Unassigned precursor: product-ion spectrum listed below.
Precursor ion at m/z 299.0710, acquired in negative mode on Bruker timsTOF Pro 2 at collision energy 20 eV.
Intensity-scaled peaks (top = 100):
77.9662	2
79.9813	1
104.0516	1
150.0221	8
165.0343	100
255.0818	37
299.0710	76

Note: [M-H]- assumed; M = 299.0710 + 1.0073 = 300.0783 Da.
Note: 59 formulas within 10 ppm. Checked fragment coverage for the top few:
C12H16N2O5S +0.9 ppm, 100%
C11H14FN4O3P -1.6 ppm, 100%
C14H13N4O2P +2.2 ppm, 99%
C9H17FN2O6S -2.9 ppm, 100%
C7H17ClN6O3S +3.8 ppm, 99%
Fragment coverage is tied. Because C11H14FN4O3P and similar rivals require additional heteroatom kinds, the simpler C12H16N2O5S is chosen (+0.9 ppm; RDBE 6).
Fragment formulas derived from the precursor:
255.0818 C11H15N2O3S-, loss of carbon dioxide (CO2)
165.0343 C4H9N2O3S-, loss of C8H6O2
150.0221 C4H8NO3S-, loss of C8H7NO2
Assign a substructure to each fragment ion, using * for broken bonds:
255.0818 *c1ccc(CNS(=O)(=O)N2CCOCC2)cc1
165.0343 *NS(=O)(=O)N1CCOCC1
150.0221 *S(=O)(=O)N1CCOCC1
Correct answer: O=C(O)c1ccc(CNS(=O)(=O)N2CCOCC2)cc1 with formula C12H16N2O5S
